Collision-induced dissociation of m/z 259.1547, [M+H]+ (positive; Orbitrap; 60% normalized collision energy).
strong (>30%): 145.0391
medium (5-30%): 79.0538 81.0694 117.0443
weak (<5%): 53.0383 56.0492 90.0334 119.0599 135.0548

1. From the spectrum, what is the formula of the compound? C14H18N4O
2. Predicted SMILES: NC1CCC(NC(=O)c2cnn3ccccc23)CC1
